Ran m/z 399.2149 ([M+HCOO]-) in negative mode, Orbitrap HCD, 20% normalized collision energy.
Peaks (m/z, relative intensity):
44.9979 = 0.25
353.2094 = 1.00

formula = C19H26N6O
smiles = c1(-c2nc(CC)cc(NC3CCN(CC(=O)NC)CC3)n2)ccncc1
